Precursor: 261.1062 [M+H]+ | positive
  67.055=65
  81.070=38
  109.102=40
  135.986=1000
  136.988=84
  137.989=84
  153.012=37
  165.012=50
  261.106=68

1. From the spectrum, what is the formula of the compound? C14H16N2OS
2. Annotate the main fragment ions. 165.012 C7H5N2OS+, 135.986 C6H2NOS+, 67.055 C5H7+
3. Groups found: amide, nitrile, pyrrolidine, thiophene
4. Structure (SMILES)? N#Cc1ccsc1C(=O)N1CC2CCCCC2C1
5. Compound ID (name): 2-(octahydro-1H-isoindole-2-carbonyl)thiophene-3-carbonitrile
6. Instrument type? Bruker timsTOF Pro 2
7. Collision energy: 40 eV
8. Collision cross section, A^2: 158.5
